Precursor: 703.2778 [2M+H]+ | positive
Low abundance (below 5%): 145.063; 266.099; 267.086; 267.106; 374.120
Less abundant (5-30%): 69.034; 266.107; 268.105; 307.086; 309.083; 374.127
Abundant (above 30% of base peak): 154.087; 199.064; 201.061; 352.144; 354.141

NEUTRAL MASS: 351.1350
FORMULA: C17H22ClN3O3
PRECURSOR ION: C34H45Cl2N6O6+
GROUPS: amide; benzene ring; aryl chloride
NAME: 2-chloro-5-[4-(cyclopropylformamido)butanamido]-N,N-dimethylbenzamide
SMILES: C(=O)(CCCNC(=O)C1CC1)Nc1ccc(Cl)c(C(=O)N(C)C)c1
INSTRUMENT: Bruker timsTOF Pro 2
COLLISION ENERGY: 40 eV
CCS: 252.1
